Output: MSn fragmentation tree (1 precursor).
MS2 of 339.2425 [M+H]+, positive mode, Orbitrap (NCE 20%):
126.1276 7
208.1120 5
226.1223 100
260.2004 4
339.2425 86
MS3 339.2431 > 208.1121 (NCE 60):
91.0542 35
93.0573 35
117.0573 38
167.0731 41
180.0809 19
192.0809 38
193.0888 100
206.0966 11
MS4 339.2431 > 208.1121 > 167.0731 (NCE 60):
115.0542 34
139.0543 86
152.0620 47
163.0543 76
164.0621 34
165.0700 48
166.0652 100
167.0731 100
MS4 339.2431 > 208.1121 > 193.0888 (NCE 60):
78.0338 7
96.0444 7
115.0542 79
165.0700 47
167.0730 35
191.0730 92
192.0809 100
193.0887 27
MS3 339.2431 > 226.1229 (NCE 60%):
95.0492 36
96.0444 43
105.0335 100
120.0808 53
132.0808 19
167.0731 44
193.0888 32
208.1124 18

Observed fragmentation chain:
C22H31N2O+ -(C7H17NO)-> C15H14N+ -(C3H5)-> C12H9N+
C22H31N2O+ -(C7H17NO)-> C15H14N+ -(CH3)-> C14H11N+
C22H31N2O+ -(C7H15N)-> C15H16NO+
formula: C22H30N2O
smiles: CC1CCCC(C)N1CCCC(O)(c1ccccc1)c1ccccn1
name: Pirmenol
